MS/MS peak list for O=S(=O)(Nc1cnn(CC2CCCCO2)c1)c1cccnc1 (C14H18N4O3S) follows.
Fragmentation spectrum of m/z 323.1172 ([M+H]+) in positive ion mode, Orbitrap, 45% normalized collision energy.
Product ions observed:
n  m/z (Th)  I(rel) (%)
1  323.118  8
2  237.045  6
3  225.045  11
4  181.121  11
5  180.113  23
6  144.011  31
7  126.091  15
8  99.080  15
9  97.064  5
10  96.055  50
11  85.064  28
12  83.048  5
13  81.070  100
14  80.049  4
15  79.054  29
16  69.070  5
17  69.044  5
18  57.033  6
19  55.054  10
20  43.018  56
